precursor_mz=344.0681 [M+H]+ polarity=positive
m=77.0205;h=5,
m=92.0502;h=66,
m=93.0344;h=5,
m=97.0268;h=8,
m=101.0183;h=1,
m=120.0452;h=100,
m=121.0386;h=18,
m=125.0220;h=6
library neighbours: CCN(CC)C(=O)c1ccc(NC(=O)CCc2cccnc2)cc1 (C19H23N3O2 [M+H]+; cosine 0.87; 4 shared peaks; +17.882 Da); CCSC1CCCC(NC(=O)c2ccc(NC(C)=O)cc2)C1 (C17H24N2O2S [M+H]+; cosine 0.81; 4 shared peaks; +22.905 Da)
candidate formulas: C11H13F4N3O3S (-1.6 ppm), C14H12F3N3O2S (+1.7 ppm), C14H18ClN3OS2 (+8.3 ppm); 100 CHNOPSFCl formulas within 10 ppm
formula: C14H12F3N3O2S
smiles: O=C(CCC(F)(F)F)Nc1ccc(C(=O)Nc2nccs2)cc1
instrument: Bruker timsTOF Pro 2
collision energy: 60 eV
ccs: 182.7
